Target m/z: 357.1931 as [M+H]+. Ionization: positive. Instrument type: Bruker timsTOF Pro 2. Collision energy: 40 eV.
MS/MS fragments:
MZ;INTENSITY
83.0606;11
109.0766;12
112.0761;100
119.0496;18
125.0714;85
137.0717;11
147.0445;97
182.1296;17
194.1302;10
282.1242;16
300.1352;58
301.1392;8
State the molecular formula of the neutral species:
C19H24N4O3
Any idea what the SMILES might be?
CN1CCOC(CNC(=O)c2ccc3c(c2)COC3)C1c1cncn1C
